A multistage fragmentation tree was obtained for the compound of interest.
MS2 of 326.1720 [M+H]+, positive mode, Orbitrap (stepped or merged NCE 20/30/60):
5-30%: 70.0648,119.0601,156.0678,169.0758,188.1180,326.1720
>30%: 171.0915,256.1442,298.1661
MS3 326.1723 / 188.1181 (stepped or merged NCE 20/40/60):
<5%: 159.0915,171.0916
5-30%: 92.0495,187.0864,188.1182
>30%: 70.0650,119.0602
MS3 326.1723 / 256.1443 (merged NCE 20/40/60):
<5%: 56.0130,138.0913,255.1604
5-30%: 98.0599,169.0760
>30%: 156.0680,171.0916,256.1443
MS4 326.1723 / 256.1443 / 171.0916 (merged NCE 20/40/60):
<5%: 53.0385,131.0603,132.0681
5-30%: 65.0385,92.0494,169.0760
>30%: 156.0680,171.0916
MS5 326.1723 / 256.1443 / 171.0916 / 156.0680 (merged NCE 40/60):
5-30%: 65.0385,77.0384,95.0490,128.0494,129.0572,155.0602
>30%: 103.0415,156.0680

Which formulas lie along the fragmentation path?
C16H20N7O+, minus C5H6N4O gives C11H14N3+
C16H20N7O+, minus CH2N4 gives C15H18N3O+, minus C4H7NO gives C11H11N2+, minus CH3 gives C10H8N2+
Molecular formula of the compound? C16H19N7O
Compound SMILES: O=C(CCCn1cnnn1)N1CCCC1c1nc2ccccc2[nH]1
